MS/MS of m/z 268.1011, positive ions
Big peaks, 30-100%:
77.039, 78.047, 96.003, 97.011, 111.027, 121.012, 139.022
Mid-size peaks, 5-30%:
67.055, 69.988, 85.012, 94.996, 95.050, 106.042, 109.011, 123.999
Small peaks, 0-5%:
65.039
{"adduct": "[M+H]+", "formula": "C13H17NO3S", "precursor_ion": "C13H18NO3S+", "name": "1-(3-ethylthiophene-2-carbonyl)piperidine-4-carboxylic acid", "smiles": "CCc1ccsc1C(=O)N1CCC(C(=O)O)CC1", "instrument": "Bruker timsTOF Pro 2", "collision_energy": "60 eV"}
